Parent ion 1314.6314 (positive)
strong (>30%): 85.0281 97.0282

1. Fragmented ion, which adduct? [M+NH4]+
2. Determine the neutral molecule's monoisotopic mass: 1296.5986
3. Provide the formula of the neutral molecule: C60H96O30
4. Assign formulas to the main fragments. 97.0282 C5H5O2+, 85.0281 C4H5O2+
5. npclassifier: Terpenoids / Triterpenoids / Oleanane triterpenoids
6. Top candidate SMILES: CC1(C)CCC2(C(=O)OC3OC(COC4OC(CO)C(O)C(O)C4OC4OC(CO)C(O)C(O)C4O)C(O)C(OC4OC(CO)C(O)C(O)C4O)C3O)CCC3(C)C(=CCC4C5(C)CCC(O)C(C)(C(=O)OC6OC(CO)C(O)C(O)C6O)C5CCC43C)C2C1
7. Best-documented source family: Caryophyllaceae
8. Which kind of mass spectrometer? Orbitrap ID-X
9. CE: 60% (normalized)
